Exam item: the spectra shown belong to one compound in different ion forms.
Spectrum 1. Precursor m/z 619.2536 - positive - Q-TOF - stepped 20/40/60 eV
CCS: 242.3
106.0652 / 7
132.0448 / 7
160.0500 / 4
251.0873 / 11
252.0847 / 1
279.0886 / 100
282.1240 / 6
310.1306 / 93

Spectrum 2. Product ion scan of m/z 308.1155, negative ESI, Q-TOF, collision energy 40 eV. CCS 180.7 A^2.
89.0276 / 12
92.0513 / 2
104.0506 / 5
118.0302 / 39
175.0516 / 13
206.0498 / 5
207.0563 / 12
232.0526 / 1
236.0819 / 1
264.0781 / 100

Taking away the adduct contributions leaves 309.1232 from 619.2536 as [2M+H]+; 309.1228 from 308.1155 as [M-H]-.
FORMULA: C16H15N5O2
FRAGMENTS: from the [2M+H]+ precursor, 310.1306 C16H16N5O2+; 279.0886 C15H11N4O2+; 160.0500 C8H6N3O+; 132.0448 C8H6NO+; 106.0652 C7H8N+
SMILES: CNC(=O)c1cccc(NC(=O)c2ccc3c(c2)nnn3C)c1
